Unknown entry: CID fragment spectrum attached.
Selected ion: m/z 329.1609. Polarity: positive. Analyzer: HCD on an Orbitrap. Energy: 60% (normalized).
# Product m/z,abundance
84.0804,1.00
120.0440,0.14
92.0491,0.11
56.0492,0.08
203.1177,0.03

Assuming [M+H]+, subtracting the adduct gives 329.1609 - 1.0073 = 328.1536 Da for the neutral.
Got 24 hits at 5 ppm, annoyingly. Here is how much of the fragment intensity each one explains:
C17H20N4O3 +0.3 ppm, 100%
C12H21ClN8O +2.9 ppm, 100%
C14H21FN4O4 -3.2 ppm, 100%
C11H21N8O2P +3.4 ppm, 100%
C15H25N2O4P -4.8 ppm, 100%
Tied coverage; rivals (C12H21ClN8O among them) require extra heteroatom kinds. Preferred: C17H20N4O3, +0.3 ppm, RDBE 10.
Peak-by-peak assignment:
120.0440 C7H6NO+, loss of C10H15N3O2
92.0491 C6H6N+, loss of C11H15N3O3
84.0804 C5H10N+, loss of C12H11N3O3; tetrahydropyridinium (piperidine type)
56.0492 C3H6N+, loss of C14H15N3O3
Rough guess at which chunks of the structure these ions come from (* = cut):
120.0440 *C(=O)Cc1cccnc1
92.0491 *Cc1cccnc1
84.0804 *C1CCCN(*)C1
Annotation: COc1nccnc1OC1CCCN(C(=O)Cc2cccnc2)C1, C17H20N4O3
